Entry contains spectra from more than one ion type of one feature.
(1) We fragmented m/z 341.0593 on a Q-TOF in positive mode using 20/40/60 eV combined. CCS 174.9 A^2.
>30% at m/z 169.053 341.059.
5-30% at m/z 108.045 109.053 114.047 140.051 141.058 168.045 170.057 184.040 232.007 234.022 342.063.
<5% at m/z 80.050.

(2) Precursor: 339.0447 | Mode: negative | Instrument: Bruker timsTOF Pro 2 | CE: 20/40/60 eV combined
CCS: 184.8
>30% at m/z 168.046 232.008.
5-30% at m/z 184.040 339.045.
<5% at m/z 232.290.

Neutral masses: 340.0520 from 341.0593 as [M+H]+; 340.0520 from 339.0447 as [M-H]-.
- State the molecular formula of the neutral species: C17H12N2O4S
- Major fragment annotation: from the [M-H]- precursor, 232.008 C11H6NO3S-; 168.046 C11H6NO-
- Connectivity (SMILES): c1cccc(O)c1NS(=O)(=O)c1ccc2c3c(cccc13)C(=O)N2
